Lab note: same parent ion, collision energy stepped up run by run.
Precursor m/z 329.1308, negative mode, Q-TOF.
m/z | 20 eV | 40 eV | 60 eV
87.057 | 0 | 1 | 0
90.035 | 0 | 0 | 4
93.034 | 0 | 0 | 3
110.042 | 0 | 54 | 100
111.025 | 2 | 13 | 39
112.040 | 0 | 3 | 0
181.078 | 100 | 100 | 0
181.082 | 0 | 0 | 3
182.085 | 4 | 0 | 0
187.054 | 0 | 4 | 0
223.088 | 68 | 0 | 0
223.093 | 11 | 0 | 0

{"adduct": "[M-H]-", "fragments": "111.025 C6H4FO-", "formula": "C18H19FN2O3", "smiles": "CC(=O)N(C)CC(=O)NCc1ccccc1Oc1ccccc1F"}
